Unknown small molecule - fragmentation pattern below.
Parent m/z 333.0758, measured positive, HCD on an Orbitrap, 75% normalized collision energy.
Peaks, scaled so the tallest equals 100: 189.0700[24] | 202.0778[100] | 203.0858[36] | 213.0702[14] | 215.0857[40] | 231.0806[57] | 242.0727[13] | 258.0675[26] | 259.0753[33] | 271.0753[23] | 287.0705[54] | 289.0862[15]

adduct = [M+H]+
neutral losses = CO2 (carbon dioxide) to 289.0862; CH2O2 (formic acid (or H2O + CO)) to 287.0705
formula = C20H12O5
smiles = O=C1OC2(c3ccc(O)cc3Oc3cc(O)ccc32)c2ccccc21
name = fluorescein
